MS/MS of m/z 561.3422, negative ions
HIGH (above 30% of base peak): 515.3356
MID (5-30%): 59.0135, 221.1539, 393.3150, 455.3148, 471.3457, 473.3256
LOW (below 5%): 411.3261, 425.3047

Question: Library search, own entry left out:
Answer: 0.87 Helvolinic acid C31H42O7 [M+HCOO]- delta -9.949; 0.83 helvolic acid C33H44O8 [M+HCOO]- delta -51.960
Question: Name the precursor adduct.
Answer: [M+HCOO]-
Question: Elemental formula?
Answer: C31H48O6
Question: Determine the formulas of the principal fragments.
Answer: 515.3356 C31H47O6-, 473.3256 C29H45O5-, 471.3457 C30H47O4-, 455.3148 C29H43O4-, 393.3150 C28H41O-, 221.1539 C14H21O2-, 59.0135 C2H3O2-
Question: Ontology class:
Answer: Steroid esters
Question: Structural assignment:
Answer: CC(=O)OC1CC2(C)C(CC(O)C3C4(C)CCC(O)C(C)C4CCC32C)C1=C(CCC=C(C)C)C(=O)O
Question: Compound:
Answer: fusidic acid
Question: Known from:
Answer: Escherichia coli
Question: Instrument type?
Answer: Orbitrap ID-X
Question: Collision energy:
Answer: NCE 20%
